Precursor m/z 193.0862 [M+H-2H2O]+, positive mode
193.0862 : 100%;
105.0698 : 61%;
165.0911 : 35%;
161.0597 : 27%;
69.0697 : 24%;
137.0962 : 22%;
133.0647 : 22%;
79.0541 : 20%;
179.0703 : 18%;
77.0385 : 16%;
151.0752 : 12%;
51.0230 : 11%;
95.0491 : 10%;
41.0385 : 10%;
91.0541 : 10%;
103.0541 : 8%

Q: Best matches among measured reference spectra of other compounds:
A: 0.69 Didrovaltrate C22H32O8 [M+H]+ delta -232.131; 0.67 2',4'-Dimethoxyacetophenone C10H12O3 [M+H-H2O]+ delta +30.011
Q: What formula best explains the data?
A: C11H16O5
Q: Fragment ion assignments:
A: 179.0703 C10H11O3+; 165.0911 C10H13O2+; 161.0597 C10H9O2+; 151.0752 C9H11O2+; 137.0962 C9H13O+; 133.0647 C9H9O+; 95.0491 C6H7O+; 41.0385 C3H5+
Q: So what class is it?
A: Pyrans / Pyranones and derivatives
Q: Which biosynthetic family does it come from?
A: Polyketides / Cyclic polyketides
Q: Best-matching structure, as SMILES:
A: COc1cc(=O)oc(C(C)C(C)O)c1CO
Q: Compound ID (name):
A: (7S,8R)-(-)-Chlamydospordiol
Q: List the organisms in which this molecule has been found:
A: Gibberella tricincta
Q: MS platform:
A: Orbitrap ID-X, MSn scans merged into one pseudo-MS2
Q: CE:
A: NCE 20/30/40/60 merged
